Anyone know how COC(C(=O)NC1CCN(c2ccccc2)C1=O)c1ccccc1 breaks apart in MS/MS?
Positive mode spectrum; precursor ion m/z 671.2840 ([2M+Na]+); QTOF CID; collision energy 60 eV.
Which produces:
Intermediate [5-30%]: 209.0697. Dominant [30-100%]: 347.1372.
CCS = 252.4
